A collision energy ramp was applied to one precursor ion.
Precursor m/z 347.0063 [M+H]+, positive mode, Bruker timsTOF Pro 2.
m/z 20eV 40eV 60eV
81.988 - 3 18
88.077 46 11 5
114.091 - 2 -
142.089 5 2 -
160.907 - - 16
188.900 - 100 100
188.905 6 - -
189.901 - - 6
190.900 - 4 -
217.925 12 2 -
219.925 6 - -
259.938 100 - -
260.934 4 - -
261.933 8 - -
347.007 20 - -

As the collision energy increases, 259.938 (C8H7BrNO2S+) gives way to 188.900 (C5H2BrOS+) as the dominant ion.
Question: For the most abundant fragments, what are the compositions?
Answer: 259.938 C8H7BrNO2S+; 188.900 C5H2BrOS+; 160.907 C4H2BrS+; 88.077 C4H10NO+; 81.988 C4H2S+
Question: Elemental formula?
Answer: C12H15BrN2O3S
Question: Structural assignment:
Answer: C(=O)(CCNC(=O)c1csc(Br)c1)N1CCOCC1
Question: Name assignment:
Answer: 5-bromo-N-[3-(morpholin-4-yl)-3-oxopropyl]thiophene-3-carboxamide
